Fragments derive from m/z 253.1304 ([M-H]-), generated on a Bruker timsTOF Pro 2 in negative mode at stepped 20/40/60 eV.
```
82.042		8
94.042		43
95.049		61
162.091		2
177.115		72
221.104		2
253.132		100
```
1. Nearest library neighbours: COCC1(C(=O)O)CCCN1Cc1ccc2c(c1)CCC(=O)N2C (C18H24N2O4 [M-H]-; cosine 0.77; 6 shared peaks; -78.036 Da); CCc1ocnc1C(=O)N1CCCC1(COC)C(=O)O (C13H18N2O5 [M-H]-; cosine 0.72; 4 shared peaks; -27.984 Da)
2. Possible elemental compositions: C11H18N4O3 (-0.8 ppm), C10H22O7 (+4.4 ppm), C11H21ClF2N2 (+6.1 ppm), C10H23ClN2O3 (-8.0 ppm); 10 CHNOPSFCl formulas within 10 ppm
3. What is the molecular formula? C11H18N4O3
4. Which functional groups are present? carboxylic acid, methoxy, tertiary amine, pyrrolidine
5. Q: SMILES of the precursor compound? COCC1(C(=O)O)CCCN1Cc1cnnn1C
6. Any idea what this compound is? 2-(methoxymethyl)-1-[(1-methyl-1H-1,2,3-triazol-5-yl)methyl]pyrrolidine-2-carboxylic acid
